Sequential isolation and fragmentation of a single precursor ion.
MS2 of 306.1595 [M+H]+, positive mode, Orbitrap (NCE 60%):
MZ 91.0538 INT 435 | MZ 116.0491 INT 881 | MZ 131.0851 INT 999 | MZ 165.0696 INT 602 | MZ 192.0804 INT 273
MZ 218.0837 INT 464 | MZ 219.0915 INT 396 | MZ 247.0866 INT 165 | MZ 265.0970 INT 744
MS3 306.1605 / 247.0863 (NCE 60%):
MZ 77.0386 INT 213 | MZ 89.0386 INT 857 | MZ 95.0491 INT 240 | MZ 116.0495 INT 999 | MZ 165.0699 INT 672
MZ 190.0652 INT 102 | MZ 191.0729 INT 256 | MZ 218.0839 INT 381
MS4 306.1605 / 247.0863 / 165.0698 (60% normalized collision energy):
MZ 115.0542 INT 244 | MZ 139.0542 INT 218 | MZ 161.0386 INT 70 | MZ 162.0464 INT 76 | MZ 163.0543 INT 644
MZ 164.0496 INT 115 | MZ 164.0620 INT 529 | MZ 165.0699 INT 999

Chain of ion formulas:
C19H20N3O+, minus C3H9N gives C16H11N2O+
{"formula": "C19H19N3O", "smiles": "n1(-c2ccccc2)nc(C(=O)N(C)CC)cc1-c1ccccc1"}
